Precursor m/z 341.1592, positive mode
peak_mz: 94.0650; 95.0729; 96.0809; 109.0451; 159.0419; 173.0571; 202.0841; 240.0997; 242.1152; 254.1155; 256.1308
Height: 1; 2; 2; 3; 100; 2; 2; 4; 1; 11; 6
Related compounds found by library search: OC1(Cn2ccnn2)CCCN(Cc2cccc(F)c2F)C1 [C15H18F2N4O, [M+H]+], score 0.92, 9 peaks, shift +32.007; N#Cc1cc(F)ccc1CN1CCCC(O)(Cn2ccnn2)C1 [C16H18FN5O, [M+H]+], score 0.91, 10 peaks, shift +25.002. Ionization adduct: [M+H]+. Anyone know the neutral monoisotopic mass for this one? 340.1511. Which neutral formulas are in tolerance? C17H24O7 (-0.8 ppm), C16H19F3N4O (+2.4 ppm), C15H24ClF3N2O (-2.9 ppm), C18H25FO3S (+3.2 ppm), C9H16F4N10 (+7.0 ppm); 49 CHNOPSFCl formulas within 10 ppm. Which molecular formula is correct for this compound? C16H19F3N4O. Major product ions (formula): 256.1308 C14H17F3N+, 254.1155 C14H15F3N+, 159.0419 C8H6F3+. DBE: 8. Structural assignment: OC1(Cn2ccnn2)CCCN(Cc2cccc(C(F)(F)F)c2)C1. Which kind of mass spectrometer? Bruker timsTOF Pro 2. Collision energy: 40 eV. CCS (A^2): 173.8.
